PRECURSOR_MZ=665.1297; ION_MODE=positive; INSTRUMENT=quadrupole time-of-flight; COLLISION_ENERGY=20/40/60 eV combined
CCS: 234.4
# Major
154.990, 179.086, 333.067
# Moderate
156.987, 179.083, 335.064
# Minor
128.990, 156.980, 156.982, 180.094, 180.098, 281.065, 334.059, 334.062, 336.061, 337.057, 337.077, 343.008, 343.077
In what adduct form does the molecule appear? [2M+H]+. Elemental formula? C13H17ClN2O4S. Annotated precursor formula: C26H35Cl2N4O8S2+. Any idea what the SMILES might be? CS(=O)(=O)N1CCCN(C(=O)c2ccc(O)c(Cl)c2)CC1.
